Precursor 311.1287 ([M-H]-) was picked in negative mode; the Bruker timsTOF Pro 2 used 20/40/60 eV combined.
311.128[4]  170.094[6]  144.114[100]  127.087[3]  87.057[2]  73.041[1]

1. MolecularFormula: C14H21ClN4O2
2. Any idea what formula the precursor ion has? C14H20ClN4O2-
3. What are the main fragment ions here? 170.094 C7H12N3O2-; 144.114 C6H14N3O-
4. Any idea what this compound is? N-(2-amino-2-methylpropyl)-2-({[(4-chlorophenyl)methyl]carbamoyl}amino)acetamide
5. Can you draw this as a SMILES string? CC(C)(N)CNC(=O)CNC(=O)NCc1ccc(Cl)cc1
